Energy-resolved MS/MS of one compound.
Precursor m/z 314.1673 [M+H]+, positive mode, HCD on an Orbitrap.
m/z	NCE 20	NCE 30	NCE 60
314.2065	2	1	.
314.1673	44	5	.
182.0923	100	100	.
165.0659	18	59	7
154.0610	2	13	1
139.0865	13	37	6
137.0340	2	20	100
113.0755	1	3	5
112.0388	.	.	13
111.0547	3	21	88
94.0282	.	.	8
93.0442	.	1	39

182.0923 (C8H12N3O2+) rules the low-energy spectrum, and 137.0340 (C6H5N2O2+) rules the high-energy one.
What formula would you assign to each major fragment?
182.0923 C8H12N3O2+; 165.0659 C8H9N2O2+; 154.0610 C6H8N3O2+; 139.0865 C7H11N2O+; 137.0340 C6H5N2O2+; 111.0547 C5H7N2O+; 93.0442 C5H5N2+
Formula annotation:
C15H21F2N3O2
Structure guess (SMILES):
CCOc1cccc(NC(=O)NC2(C)CCC(F)(F)CC2)n1
